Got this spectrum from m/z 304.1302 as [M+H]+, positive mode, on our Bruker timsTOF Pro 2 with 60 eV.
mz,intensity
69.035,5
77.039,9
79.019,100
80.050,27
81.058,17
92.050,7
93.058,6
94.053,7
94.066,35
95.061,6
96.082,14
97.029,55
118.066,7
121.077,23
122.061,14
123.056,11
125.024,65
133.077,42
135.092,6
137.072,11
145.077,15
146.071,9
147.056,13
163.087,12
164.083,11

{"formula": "C15H17N3O4", "smiles": "Cc1ncc(C(=O)NCc2ccc(C(=O)O)o2)c(C(C)C)n1"}
